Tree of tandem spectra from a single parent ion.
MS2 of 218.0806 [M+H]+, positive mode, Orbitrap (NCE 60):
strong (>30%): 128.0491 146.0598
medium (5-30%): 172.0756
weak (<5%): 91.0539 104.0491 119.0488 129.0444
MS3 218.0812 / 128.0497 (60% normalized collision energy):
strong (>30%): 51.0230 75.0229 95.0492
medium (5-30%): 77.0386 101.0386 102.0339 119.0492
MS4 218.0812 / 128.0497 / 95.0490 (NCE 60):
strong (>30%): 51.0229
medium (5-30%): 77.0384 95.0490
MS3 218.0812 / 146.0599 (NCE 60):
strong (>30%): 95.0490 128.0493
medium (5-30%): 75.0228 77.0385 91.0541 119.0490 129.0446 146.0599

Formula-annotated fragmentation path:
C12H12NO3+, minus C3H6O3 gives C9H6N+
C12H12NO3+, minus C3H4O2 gives C9H8NO+
formula	C12H11NO3
smiles	CC(C(=O)O)n1ccc2ccccc2c1=O
